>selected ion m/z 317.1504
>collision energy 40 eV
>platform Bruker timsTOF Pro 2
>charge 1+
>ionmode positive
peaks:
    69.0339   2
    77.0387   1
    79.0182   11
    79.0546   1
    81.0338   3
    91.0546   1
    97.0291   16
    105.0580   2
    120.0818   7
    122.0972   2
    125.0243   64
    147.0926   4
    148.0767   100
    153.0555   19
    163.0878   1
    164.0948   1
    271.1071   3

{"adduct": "[M+H]+", "formula": "C17H20N2O4", "smiles": "CCOC(=O)c1ccc(CNC(=O)c2ccc(N(C)C)cc2)o1"}
